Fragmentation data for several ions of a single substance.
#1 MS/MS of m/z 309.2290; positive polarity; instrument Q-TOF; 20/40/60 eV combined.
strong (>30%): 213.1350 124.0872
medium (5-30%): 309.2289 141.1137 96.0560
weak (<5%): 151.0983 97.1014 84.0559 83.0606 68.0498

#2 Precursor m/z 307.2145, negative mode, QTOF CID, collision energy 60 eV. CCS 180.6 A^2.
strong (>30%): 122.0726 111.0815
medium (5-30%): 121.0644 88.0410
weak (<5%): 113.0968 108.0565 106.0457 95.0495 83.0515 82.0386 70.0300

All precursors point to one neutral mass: 308.2217 from 309.2290 as [M+H]+; 308.2218 from 307.2145 as [M-H]-.
formula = C16H28N4O2
fragments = from the [M+H]+ precursor, 213.1350 C9H17N4O2+; 141.1137 C6H13N4+; 124.0872 C6H10N3+; 96.0560 C4H6N3+
smiles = CCC(NC(=O)C(C)OC1CCCCCC1)c1nc(C)n[nH]1
name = 2-(cycloheptyloxy)-N-[1-(3-methyl-1H-1,2,4-triazol-5-yl)propyl]propanamide
